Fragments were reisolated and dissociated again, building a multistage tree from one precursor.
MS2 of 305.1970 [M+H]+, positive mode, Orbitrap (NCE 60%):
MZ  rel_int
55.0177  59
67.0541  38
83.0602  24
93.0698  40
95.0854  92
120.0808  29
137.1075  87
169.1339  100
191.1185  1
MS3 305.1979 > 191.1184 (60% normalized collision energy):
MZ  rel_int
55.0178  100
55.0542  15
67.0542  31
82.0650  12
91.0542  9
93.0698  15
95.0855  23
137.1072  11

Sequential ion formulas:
C16H25N4O2+ -(C5H10N2O)-> C11H15N2O+
formula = C16H24N4O2
smiles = c1(C2(COC)CCCCC2)noc(CCn2cc(C)cn2)n1
